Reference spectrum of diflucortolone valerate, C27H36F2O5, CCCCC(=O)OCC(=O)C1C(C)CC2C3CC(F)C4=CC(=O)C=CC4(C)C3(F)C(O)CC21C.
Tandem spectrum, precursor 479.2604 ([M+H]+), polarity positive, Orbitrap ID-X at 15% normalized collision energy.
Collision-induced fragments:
57.0697: 644 C4H9+ / 85.0646: 1000 C5H9O+ / 121.0646: 230 C8H9O+ / 169.0650: 109 / 183.0804: 141 / 301.1597: 130 C19H22FO2+ / 319.1704: 206 C19H24FO3+ / 337.1821: 152 / 355.1911: 259 / 357.1873: 142 C19H27F2O4+ / 375.1971: 167 C22H28FO4+
